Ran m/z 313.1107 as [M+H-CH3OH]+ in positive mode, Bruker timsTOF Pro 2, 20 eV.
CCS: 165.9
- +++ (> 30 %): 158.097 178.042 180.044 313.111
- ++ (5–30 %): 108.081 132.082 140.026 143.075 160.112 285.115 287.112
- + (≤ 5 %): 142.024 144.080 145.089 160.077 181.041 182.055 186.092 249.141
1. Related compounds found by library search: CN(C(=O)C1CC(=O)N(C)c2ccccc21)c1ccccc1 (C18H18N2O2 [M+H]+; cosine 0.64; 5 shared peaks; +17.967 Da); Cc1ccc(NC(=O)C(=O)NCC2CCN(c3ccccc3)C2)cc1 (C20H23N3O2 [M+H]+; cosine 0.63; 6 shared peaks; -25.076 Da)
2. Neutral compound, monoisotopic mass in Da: 344.1292
3. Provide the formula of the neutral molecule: C19H21ClN2O2
4. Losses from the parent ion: CO (carbon monoxide) to 285.115
5. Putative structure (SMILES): C1CCC(Nc2cccc(COC)c2)C(=O)N1c1ccccc1Cl
